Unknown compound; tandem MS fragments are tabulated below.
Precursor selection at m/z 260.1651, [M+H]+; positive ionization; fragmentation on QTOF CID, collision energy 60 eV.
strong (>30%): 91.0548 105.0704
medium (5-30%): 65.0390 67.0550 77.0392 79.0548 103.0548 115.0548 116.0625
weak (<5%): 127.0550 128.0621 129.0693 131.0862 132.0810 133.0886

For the [M+H]+ case the neutral comes to 260.1651 - 1.0073 = 259.1578 Da.
7 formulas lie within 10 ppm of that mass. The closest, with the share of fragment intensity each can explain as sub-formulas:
C9H21N7S -0.4 ppm, 78%
C16H21NO2 +2.3 ppm, 99%
C6H19F2N7O2 +3.8 ppm, 54%
C11H22ClN5 +5.6 ppm, 15%
C9H18FN7O +8.2 ppm, 86%
In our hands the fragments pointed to C16H21NO2: +2.3 ppm, RDBE 7.
Fragment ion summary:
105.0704 C8H9+, loss of C8H13NO2
103.0548 C8H7+, loss of C8H15NO2
91.0548 C7H7+, loss of C9H15NO2; benzyl/tropylium
79.0548 C6H7+, loss of C10H15NO2
77.0392 C6H5+, loss of C10H17NO2; phenyl
It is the C16H21NO2 compound drawn as CC(c1ccccc1)C(CO)NC(=O)C1CC=CC1.
